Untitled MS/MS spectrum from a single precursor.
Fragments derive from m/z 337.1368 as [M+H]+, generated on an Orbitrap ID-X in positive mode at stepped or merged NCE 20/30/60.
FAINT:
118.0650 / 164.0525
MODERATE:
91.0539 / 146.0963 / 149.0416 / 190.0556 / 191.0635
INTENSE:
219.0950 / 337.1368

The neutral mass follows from [M+H]+ as 337.1368 - 1.0073 = 336.1295 Da.
formula_candidates=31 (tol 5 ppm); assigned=C20H20N2OS; error=-0.3 ppm; rdbe=12
Fragment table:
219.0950 C12H15N2S+, loss of C8H6O
191.0635 C10H11N2S+, loss of C10H10O
190.0556 C10H10N2S+, loss of C10H11O
146.0963 C10H12N+, loss of C10H9NOS
91.0539 C7H7+, loss of C13H14N2OS; benzyl/tropylium
Fragment-to-structure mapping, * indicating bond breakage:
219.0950 *N(CC)c1nc(-c2ccc(C)cc2)cs1
191.0635 *N(*)c1nc(-c2ccc(C)cc2)cs1
190.0556 *N(*)c1nc(-c2ccc(C)cc2)cs1
Final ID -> c1(N(CC)C(=O)Cc2ccccc2)nc(-c2ccc(C)cc2)cs1 | C20H20N2OS
